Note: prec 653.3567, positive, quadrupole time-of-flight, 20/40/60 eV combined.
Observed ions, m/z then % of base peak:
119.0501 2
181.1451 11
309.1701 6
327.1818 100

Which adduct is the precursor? [2M+H]+
What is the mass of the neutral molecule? 326.1743
What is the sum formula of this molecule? C18H22N4O2
Which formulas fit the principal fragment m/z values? 327.1818 C18H23N4O2+, 309.1701 C18H21N4O+, 181.1451 C9H17N4+
SMILES: CCn1cnnc1C1CCN(C(=O)C2Cc3ccccc3O2)CC1
